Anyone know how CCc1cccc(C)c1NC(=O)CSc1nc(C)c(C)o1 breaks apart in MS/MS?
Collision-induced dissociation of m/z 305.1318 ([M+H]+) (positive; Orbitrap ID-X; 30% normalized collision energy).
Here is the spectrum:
low abundance (below 5%) at m/z 98.060 [C5H8NO+] 110.060 158.096 [C11H12N+] 160.043 287.122 [C16H19N2OS+].
less abundant (5-30%) at m/z 82.065 128.016 [C5H6NOS+] 305.131 [C16H21N2O2S+].
abundant (above 30% of base peak) at m/z 142.032 [C6H8NOS+] 170.027 [C7H8NO2S+].
